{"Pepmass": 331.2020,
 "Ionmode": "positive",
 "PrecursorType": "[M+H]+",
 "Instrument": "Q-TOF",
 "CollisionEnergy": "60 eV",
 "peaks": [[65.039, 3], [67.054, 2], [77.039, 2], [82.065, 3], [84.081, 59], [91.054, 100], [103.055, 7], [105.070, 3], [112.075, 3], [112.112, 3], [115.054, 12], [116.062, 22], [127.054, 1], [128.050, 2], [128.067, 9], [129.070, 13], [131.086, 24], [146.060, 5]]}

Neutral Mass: 330.1943
Formula: C19H26N2O3
Rdbe: 8
Smiles: CCOC(=O)N1CCCC(C(=O)NC2CCC2c2ccccc2)C1
